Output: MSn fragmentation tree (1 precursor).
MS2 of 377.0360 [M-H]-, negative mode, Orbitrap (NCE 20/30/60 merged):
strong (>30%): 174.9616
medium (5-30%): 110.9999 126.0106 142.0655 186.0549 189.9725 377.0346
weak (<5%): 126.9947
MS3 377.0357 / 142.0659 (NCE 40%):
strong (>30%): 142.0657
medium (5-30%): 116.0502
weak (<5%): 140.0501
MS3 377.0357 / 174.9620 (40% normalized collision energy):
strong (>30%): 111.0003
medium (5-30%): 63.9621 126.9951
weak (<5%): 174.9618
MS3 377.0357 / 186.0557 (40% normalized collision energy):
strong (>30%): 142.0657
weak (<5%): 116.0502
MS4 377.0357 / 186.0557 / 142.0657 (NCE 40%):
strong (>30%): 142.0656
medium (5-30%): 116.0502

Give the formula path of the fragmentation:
C17H14ClN2O4S-, minus C7H6ClNO4S gives C10H8N-
C17H14ClN2O4S-, minus C11H10N2O2 gives C6H4ClO2S-
C17H14ClN2O4S-, minus C6H6ClNO2S gives C11H8NO2-, minus CO2 gives C10H8N-
{"formula": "C17H15ClN2O4S", "smiles": "O=C(O)C(Cc1c[nH]c2ccccc12)NS(=O)(=O)c1ccc(Cl)cc1", "name": "2-(4-chlorobenzenesulfonamido)-3-(1H-indol-3-yl)propanoic acid"}
